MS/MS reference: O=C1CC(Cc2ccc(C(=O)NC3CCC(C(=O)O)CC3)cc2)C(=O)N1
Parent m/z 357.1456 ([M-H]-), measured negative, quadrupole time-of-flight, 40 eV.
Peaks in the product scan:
30-100%: 96.0100 [C4H2NO2-]; 125.0587; 134.0624 [C8H8NO-]; 231.0797; 260.1257; 260.1482; 260.1557 [C15H20N2O2-]; 313.1530
CCS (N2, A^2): 205.8
